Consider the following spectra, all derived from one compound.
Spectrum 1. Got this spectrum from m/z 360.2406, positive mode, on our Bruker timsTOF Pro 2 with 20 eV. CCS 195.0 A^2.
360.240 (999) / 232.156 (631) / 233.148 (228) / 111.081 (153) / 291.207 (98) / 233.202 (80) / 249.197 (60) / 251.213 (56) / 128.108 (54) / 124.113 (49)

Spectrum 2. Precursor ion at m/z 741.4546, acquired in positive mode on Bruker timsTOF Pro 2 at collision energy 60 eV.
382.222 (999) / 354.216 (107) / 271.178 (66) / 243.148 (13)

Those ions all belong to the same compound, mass 359.2333 from 360.2406 as [M+H]+; 359.2327 from 741.4546 as [2M+Na]+.
FORMULA	C19H29N5O2
FRAGMENTS	from the [M+H]+ precursor, 251.213 C15H27N2O+; 249.197 C15H25N2O+; 233.202 C15H25N2+; 232.156 C12H18N5+; 111.081 C7H11O+
SMILES	CC(C)C1(C(=O)NCC2CC3(CCC3)CN2C(=O)c2cn(C)nn2)CC1
